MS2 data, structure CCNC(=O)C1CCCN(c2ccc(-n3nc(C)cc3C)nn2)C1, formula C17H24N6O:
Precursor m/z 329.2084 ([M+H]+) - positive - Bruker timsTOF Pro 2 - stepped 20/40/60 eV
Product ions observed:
MAJOR (>30%): m/z 284.1505 [C15H18N5O+], 329.2088 [C17H25N6O+]
MODERATE (5-30%): m/z 67.0545 [C5H7+], 94.0654 [C6H8N+], 161.0715, 191.0931 [C9H11N4O+], 202.1091 [C10H12N5+], 228.1237 [C12H14N5+], 256.1557 [C14H18N5+]
MINOR (<5%): m/z 160.0877 [C9H10N3+], 214.1086 [C11H12N5+], 266.1398 [C15H16N5+]
